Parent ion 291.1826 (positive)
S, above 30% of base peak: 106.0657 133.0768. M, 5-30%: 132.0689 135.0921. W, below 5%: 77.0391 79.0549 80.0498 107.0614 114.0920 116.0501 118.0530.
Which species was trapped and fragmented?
[M+H]+
Deduce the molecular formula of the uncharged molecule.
C15H22N4O2
Mass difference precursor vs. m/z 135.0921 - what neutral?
C7H12N2O2
Groups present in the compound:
amide, methoxy, tertiary amine, pyrrolidine, pyrimidine
Structure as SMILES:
COCC1(C(N)=O)CCCN1Cc1cnc(C2CC2)nc1
Instrument:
Bruker timsTOF Pro 2
CE:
40 eV
CCS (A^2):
173.0
